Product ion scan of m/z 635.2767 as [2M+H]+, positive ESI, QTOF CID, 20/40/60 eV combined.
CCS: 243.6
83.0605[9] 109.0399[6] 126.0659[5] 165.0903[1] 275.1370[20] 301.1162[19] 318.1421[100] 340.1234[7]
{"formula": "C14H18F3N3O2", "precursor_ion": "C28H37F6N6O4+", "fragments": "318.1421 C14H19F3N3O2+; 301.1162 C14H16F3N2O2+; 275.1370 C13H18F3N2O+; 109.0399 C5H5N2O+; 83.0605 C4H7N2+", "smiles": "C1(C(F)(F)F)CCC(CC(=O)Nc2c[nH]c(C(N)=O)c2)CC1"}
